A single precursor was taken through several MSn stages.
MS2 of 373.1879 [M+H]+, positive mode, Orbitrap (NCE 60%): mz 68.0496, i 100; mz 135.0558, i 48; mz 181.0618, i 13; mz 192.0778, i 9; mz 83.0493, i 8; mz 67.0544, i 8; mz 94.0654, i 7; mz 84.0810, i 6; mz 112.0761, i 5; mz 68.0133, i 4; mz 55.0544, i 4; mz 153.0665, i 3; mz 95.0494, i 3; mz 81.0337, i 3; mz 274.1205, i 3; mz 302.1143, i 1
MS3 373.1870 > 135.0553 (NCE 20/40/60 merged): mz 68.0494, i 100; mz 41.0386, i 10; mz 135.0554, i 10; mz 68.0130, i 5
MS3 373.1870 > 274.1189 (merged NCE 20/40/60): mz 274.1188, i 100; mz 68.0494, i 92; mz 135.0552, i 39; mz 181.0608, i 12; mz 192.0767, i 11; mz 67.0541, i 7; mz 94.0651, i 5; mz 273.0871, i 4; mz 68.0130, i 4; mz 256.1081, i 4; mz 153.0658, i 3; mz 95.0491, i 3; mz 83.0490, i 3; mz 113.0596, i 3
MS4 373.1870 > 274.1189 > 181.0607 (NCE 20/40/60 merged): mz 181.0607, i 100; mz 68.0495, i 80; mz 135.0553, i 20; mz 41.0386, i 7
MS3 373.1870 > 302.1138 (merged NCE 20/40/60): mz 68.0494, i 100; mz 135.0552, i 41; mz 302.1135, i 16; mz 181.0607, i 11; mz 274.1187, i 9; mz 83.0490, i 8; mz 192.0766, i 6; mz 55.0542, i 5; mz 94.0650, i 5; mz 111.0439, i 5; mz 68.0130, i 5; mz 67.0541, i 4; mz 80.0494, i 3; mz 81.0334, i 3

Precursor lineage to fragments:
C19H25N4O4+ -(C12H18N2O3)-> C7H7N2O+
C19H25N4O4+ -(C5H9NO)-> C14H16N3O3+ -(C6H7N)-> C8H9N2O3+
C19H25N4O4+ -(C4H9N)-> C15H16N3O4+
Write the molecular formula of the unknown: C19H24N4O4. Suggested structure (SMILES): O=C(c1cc(=O)[nH]c(C2CC2)n1)N1CC2COCC2(C(=O)N2CCCC2)C1.
